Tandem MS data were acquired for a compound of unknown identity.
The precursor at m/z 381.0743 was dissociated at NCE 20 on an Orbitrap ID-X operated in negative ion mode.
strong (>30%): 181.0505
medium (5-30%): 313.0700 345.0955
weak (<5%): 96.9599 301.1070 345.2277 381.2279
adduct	[M+Cl]-
fragments	345.0955 C18H17O7-; 313.0700 C17H13O6-; 181.0505 C9H9O4-
formula	C18H18O7
rdbe	10
groups	ester; ketone; phenol; methoxy; benzene ring
smiles	COC(=O)c1cc(O)cc(OC)c1C(=O)c1c(O)cc(C)cc1OC
name	Monomethylsulochrin
